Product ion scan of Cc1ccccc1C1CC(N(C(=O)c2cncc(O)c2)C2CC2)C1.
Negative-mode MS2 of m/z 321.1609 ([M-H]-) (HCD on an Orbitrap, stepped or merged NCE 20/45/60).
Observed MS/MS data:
93.022	9
94.029	5
134.061	8
161.035	7
174.043	11
175.051	11
203.082	30
321.161	100
